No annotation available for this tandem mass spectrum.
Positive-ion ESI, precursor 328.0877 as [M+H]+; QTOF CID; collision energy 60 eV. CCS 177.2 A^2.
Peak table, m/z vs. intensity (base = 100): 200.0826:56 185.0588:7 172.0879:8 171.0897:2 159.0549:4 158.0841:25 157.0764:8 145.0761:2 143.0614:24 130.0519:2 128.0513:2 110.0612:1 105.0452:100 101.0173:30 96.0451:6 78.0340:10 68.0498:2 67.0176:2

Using [M+H]+, the arithmetic 328.0877 - 1.0073 gives 327.0804 Da for M.
72 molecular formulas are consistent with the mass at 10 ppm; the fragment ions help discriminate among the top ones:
C13H18N3O3PS -0.7 ppm, 100%
C15H13N5O2S +4.4 ppm, 100%
C17H11F2N3O2 -4.6 ppm, 100%
The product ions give C15H13N5O2S and C17H11F2N3O2 the same support; formula: C15H13N5O2S (+4.4 ppm, RDBE 12).
Working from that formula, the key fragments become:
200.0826 C11H10N3O+, loss of C4H4N2OS
172.0879 C10H10N3+, loss of C5H4N2O2S
105.0452 C6H5N2+, loss of C9H9N3O2S
101.0173 C3H5N2S+, loss of C12H9N3O2
78.0340 C5H4N+, loss of C10H10N4O2S
Structural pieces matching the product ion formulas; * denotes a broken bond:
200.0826 *Cc1c(C)nc(-c2cccnc2)[nH]c1=O
101.0173 *Nc1nccs1
78.0340 *c1cccnc1
Candidate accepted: Cc1nc(-c2cccnc2)[nH]c(=O)c1CC(=O)Nc1nccs1, C15H13N5O2S.
